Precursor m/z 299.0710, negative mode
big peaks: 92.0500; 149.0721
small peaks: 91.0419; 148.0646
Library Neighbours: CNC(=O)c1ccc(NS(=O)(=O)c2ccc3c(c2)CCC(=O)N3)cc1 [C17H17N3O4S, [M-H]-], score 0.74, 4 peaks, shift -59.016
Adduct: [M-H]-
Formula: C12H16N2O5S
Fragments: 149.0721 C8H9N2O-; 92.0500 C6H6N-
Rdbe: 6
Groups: carboxylic acid, amide, aniline nitrogen, sulfonamide, benzene ring
Smiles: CCCS(=O)(=O)Nc1ccccc1C(=O)NCC(=O)O
Name: 2-{[2-(propane-1-sulfonamido)phenyl]formamido}acetic acid
Instrument: Bruker timsTOF Pro 2
Collision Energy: 40 eV
Ccs: 173.9
